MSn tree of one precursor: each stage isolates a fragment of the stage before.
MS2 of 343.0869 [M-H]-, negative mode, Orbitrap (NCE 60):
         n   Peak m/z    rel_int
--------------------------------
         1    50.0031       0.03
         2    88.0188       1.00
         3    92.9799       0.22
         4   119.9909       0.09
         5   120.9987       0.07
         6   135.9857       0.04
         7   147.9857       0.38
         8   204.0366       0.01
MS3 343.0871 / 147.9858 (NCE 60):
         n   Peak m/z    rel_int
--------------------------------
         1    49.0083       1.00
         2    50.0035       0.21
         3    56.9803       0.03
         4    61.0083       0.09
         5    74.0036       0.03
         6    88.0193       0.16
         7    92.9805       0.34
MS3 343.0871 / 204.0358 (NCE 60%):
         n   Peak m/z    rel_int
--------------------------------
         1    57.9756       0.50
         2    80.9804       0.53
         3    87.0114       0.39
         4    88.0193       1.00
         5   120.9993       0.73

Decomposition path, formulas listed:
C16H15N4O3S-, minus C9H13N3O2 gives C7H2NOS-
C16H15N4O3S-, minus C6H7N2O2 gives C10H8N2OS-
Which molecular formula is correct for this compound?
C16H16N4O3S
Suggested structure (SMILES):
Cn1nccc1CN(C(=O)c1cc2scc(C(=O)O)c2[nH]1)C1CC1
